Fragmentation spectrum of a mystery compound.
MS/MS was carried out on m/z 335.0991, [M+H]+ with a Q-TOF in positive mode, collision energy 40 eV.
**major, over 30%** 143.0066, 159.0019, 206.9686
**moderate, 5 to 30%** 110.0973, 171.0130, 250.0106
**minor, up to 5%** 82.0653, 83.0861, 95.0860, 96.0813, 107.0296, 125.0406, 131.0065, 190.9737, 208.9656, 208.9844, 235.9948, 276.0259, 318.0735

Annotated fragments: 250.0106 C9H10ClFNO2S+; 206.9686 C7H5ClFO2S+; 143.0066 C7H5ClF+. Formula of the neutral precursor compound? C14H20ClFN2O2S. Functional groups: primary amine, sulfonamide, benzene ring, piperidine, aryl fluoride, aryl chloride. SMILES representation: Cc1cc(S(=O)(=O)N2CCCC(C(C)N)C2)c(Cl)cc1F. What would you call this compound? 1-[1-(2-chloro-4-fluoro-5-methylbenzenesulfonyl)piperidin-3-yl]ethan-1-amine.
